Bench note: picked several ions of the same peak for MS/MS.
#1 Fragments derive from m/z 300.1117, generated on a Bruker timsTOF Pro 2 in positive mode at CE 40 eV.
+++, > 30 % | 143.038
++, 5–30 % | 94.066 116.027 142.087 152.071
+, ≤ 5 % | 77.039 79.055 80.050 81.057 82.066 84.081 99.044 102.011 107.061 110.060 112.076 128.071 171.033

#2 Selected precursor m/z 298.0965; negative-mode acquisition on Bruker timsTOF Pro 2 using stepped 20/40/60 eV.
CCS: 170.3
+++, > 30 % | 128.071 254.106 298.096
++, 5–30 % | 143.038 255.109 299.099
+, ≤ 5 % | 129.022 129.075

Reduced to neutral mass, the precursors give 299.1044 from 300.1117 as [M+H]+; 299.1038 from 298.0965 as [M-H]-.
Which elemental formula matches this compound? C13H18ClN3O3
Annotate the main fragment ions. from the [M+H]+ precursor, 171.033 C7H8ClN2O+; 152.071 C8H10NO2+; 143.038 C6H8ClN2+; 142.087 C7H12NO2+; 94.066 C6H8N+
Suggested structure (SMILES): Cc1nn(CC(=O)N2CCCC(C(=O)O)C2)c(C)c1Cl
